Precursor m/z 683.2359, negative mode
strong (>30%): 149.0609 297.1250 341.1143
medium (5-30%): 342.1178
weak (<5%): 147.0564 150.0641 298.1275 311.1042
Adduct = [2M-H]-
Formula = C18H18N2O5
Fragments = 341.1143 C18H17N2O5-, 297.1250 C17H17N2O3-, 149.0609 C9H9O2-, 147.0564 C8H7N2O-
Smiles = CC(C)(CNC(=O)c1cccc(C(=O)O)n1)c1ccc2c(c1)OCO2
Instrument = Bruker timsTOF Pro 2
Collision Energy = 40 eV
Ccs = 248.7
